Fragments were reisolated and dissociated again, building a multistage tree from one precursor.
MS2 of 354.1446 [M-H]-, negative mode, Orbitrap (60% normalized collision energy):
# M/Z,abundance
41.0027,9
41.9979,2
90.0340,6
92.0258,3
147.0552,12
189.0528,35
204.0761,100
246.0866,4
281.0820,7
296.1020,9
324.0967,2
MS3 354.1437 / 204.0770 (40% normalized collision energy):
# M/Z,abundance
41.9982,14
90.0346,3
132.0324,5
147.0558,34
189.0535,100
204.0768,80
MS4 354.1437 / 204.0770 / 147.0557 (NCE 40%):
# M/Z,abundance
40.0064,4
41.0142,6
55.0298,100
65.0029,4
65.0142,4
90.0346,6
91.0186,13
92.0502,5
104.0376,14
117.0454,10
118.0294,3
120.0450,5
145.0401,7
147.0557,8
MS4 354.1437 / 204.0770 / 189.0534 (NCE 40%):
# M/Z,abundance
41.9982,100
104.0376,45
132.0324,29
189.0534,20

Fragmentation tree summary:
C19H20N3O4-, minus C9H10O2 gives C10H10N3O2-, minus C2H3NO gives C8H7N2O-
C19H20N3O4-, minus C9H10O2 gives C10H10N3O2-, minus CH3 gives C9H7N3O2-
Q: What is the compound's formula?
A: C19H21N3O4
Q: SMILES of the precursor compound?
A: c1(OC)ccc(C2=C(C(C)=O)C(C)Nc3c2c(=O)n(C)c(=O)n3C)cc1
